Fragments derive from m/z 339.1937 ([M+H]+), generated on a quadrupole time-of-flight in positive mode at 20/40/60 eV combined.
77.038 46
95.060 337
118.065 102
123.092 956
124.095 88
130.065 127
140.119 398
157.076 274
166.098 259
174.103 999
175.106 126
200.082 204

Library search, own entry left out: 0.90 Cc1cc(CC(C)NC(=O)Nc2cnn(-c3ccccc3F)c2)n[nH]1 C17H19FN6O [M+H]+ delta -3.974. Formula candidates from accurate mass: C10H24ClFN10 (+1.9 ppm), C18H22N6O (+2.7 ppm), C14H30N2O5S (-3.3 ppm), C10H26N8O3S (+4.6 ppm), C15H26N6OS (-7.3 ppm); 35 CHNOPSFCl formulas within 10 ppm. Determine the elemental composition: C18H22N6O. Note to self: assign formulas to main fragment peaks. 200.082 C11H10N3O+, 174.103 C10H12N3+, 166.098 C8H12N3O+, 157.076 C10H9N2+, 140.119 C7H14N3+, 123.092 C7H11N2+, 95.060 C5H7N2+, 77.038 C6H5+. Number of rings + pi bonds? 11. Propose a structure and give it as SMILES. Cc1cc(CC(C)NC(=O)Nc2cnn(-c3ccccc3)c2C)n[nH]1. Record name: 1-(5-methyl-1-phenyl-1H-pyrazol-4-yl)-3-[1-(5-methyl-1H-pyrazol-3-yl)propan-2-yl]urea.
